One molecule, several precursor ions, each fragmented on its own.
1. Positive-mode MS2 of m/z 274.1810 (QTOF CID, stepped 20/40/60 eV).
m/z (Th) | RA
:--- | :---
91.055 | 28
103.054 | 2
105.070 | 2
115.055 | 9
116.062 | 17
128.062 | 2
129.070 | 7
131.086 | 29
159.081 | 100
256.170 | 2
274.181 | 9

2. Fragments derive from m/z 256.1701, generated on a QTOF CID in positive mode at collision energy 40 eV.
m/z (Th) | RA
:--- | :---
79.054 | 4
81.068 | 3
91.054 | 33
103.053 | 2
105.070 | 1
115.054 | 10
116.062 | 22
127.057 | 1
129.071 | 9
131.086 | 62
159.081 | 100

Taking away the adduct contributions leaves 273.1737 from 274.1810 as [M+H]+; 273.1734 from 256.1701 as [M+H-H2O]+.
What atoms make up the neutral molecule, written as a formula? C17H23NO2. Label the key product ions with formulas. from the [M+H-H2O]+ precursor, 159.081 C11H11O+, 131.086 C10H11+, 116.062 C9H8+, 115.054 C9H7+, 91.054 C7H7+. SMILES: OCC(CNC(=O)c1ccc(C)c2c1CCC2)C1CC1.
